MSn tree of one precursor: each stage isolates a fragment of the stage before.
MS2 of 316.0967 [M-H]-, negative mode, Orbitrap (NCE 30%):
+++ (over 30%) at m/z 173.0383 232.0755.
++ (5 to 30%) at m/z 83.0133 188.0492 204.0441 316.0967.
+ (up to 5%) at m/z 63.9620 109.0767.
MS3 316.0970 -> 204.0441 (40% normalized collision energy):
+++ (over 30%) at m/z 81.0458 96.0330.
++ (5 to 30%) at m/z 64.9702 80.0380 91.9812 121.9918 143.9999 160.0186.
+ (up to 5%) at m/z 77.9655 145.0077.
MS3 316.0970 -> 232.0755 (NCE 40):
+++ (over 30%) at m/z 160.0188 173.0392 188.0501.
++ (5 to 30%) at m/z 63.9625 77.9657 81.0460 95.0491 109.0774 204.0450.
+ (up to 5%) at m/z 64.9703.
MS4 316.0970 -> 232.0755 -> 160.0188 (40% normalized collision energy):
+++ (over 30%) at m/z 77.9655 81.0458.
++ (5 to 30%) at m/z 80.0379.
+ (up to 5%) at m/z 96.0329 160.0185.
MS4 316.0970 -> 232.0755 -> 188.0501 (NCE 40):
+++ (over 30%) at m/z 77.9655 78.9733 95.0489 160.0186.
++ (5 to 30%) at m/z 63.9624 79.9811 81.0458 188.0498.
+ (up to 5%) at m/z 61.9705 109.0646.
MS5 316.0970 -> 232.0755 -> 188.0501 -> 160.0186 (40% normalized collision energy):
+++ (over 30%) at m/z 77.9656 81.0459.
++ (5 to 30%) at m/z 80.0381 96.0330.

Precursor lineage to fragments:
C12H18N3O5S- -(C6H8O2)-> C6H10N3O3S-
C12H18N3O5S- -(C4H4O2)-> C8H14N3O3S- -(C4H8O)-> C4H6N3O2S-
C12H18N3O5S- -(C4H4O2)-> C8H14N3O3S- -(C2H4O)-> C6H10N3O2S- -(C2H4)-> C4H6N3O2S-
FORMULA	C12H19N3O5S
SMILES	CCn1cc(S(=O)(=O)N2CCOC(CC(=O)O)C2)nc1C
